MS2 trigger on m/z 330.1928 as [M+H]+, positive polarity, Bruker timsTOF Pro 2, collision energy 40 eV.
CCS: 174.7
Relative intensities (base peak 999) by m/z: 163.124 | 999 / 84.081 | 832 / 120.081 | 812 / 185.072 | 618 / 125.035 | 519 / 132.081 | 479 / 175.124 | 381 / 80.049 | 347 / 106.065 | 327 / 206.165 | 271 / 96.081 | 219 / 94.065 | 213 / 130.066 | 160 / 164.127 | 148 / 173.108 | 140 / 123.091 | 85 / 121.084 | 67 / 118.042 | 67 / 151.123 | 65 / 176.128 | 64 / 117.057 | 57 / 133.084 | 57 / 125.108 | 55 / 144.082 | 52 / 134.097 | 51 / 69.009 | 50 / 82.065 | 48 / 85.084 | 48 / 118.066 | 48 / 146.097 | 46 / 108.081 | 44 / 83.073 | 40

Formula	C17H23N5O2
Groups	tertiary amine; urea; pyridine; pyrrolidine
Smiles	Cc1conc1NC(=O)N(C)CC1CCN(C)C1c1cccnc1
